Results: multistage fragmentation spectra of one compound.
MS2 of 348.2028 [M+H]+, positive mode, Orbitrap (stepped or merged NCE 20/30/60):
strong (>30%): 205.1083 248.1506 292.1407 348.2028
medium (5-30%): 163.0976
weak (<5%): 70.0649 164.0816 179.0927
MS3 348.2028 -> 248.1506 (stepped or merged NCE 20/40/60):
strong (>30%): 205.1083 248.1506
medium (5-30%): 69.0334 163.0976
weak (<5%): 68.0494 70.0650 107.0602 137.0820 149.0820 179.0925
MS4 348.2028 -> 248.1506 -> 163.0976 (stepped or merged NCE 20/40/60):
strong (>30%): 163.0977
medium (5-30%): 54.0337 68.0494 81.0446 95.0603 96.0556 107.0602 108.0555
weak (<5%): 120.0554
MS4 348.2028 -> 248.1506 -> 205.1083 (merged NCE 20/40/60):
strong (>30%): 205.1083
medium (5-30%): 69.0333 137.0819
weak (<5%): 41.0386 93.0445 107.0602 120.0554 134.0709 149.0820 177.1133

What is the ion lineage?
C17H26N5O3+ -(C5H8O2)-> C12H18N5O+ -(C4H7NO)-> C8H11N4+
C17H26N5O3+ -(C5H8O2)-> C12H18N5O+ -(C2H5N)-> C10H13N4O+
{"formula": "C17H25N5O3", "smiles": "CC(C)(C)OC(=O)N1CCN(c2cncc(N3CCCC3=O)n2)CC1"}
